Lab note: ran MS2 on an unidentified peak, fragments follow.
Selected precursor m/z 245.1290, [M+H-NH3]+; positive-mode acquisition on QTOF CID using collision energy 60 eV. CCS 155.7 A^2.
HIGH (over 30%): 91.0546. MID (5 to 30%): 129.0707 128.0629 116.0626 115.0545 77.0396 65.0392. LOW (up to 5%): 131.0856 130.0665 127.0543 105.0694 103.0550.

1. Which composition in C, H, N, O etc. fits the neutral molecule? C14H19N3O2
2. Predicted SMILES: CC(C(=O)NC(N)=O)N1CCC(c2ccccc2)C1
3. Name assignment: [2-(3-phenylpyrrolidin-1-yl)propanoyl]urea
